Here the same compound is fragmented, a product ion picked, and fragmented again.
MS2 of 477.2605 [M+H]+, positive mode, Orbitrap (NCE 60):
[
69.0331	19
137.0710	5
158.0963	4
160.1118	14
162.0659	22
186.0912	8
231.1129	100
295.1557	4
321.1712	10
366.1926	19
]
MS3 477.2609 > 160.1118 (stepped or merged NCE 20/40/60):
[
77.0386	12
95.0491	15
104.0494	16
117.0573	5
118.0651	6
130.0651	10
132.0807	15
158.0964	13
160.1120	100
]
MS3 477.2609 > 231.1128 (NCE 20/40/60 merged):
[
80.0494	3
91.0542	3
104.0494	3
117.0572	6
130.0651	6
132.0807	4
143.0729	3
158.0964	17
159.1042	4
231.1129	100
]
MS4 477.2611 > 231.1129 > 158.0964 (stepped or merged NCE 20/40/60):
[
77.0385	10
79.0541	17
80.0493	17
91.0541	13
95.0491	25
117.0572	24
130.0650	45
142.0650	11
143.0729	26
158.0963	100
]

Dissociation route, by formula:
C26H33N6O3+ -(C15H19N5O3)-> C11H14N+
C26H33N6O3+ -(C13H18N4O)-> C13H15N2O2+ -(C2H3NO2)-> C11H12N+
Q: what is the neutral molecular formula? C26H32N6O3. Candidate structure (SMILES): NC(=O)C1CCCN(c2ccc(C(=O)Nc3ccc(N4CCN(C(=O)C5CC5)CC4)nc3)cc2)C1.
